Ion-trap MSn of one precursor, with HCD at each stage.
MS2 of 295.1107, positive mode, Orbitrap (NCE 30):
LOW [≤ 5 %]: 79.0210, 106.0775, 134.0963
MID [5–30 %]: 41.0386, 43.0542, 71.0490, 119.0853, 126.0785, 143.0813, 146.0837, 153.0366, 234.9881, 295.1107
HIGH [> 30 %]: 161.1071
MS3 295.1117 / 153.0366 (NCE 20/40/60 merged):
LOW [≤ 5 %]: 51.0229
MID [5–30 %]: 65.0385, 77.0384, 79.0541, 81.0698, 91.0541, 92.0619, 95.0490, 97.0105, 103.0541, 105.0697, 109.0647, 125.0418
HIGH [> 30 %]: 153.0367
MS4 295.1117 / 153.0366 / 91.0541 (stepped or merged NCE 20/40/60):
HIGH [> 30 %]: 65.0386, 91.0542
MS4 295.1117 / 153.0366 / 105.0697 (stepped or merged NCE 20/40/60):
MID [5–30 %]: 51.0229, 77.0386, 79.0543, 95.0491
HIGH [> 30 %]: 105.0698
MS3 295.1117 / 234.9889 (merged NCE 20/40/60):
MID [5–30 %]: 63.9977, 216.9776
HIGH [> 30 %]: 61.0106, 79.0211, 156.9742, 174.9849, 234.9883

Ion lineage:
C14H19N2O3S+, minus C6H10N2O2 gives C8H9OS+, minus CH2OS gives C7H7+
C14H19N2O3S+, minus C6H10N2O2 gives C8H9OS+, minus OS gives C8H9+
Adduct: [M+H]+
Formula: C14H18N2O3S
Smiles: Cc1ccc(S(=O)(=O)Cc2noc(C(C)C)n2)cc1C
